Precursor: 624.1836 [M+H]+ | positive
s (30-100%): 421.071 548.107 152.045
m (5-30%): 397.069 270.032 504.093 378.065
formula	C29H27F2N7O5S
precursor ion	C29H28F2N7O5S+
fragments	421.071 C19H13N6O4S+
class	N-phenylureas
smiles	CONC(=O)Nc1ccc(-c2sc3c(c2CN(C)C)c(=O)n(-c2ccc(OC)nn2)c(=O)n3Cc2c(F)cccc2F)cc1
name	Relugolix
instrument	Orbitrap ID-X
collision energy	NCE 30
